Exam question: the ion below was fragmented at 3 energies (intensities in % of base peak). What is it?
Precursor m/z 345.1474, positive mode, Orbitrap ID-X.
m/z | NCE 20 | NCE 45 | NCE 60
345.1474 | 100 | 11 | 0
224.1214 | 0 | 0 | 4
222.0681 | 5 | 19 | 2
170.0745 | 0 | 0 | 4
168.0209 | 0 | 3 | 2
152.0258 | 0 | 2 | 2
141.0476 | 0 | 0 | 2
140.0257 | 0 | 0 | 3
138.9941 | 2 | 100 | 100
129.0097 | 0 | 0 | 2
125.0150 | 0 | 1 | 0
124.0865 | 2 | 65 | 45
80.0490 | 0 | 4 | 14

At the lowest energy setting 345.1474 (C18H22ClN4O+) is the base peak; at the highest, 138.9941 (C7H4ClO+) is.
Adduct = [M+H]+
Fragments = 222.0681 C12H13ClNO+; 138.9941 C7H4ClO+; 124.0865 C6H10N3+
Formula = C18H21ClN4O
Smiles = Cc1cc(N(C)C2CCN(C(=O)c3cccc(Cl)c3)CC2)ncn1
